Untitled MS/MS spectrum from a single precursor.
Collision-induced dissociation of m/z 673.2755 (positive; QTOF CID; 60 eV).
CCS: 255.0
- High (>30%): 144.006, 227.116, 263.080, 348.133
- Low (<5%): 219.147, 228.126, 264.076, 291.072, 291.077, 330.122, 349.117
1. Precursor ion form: [2M+Na]+
2. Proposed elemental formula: C18H19N3O3
3. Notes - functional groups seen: amide; benzene ring; pyridine
4. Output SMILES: O=C(NC(Cc1ccccc1)C(=O)NC1CC1)c1cccnc1O
